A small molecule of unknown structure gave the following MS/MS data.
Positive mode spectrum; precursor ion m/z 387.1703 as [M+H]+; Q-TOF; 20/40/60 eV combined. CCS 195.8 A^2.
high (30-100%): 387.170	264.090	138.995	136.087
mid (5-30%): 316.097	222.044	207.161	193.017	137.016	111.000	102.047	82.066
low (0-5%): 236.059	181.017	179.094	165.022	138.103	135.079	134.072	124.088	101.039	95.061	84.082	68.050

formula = C19H23ClN6O
smiles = CCCN(Cc1nnc(-c2ccccc2Cl)o1)Cc1nnc(C2CC2)n1C
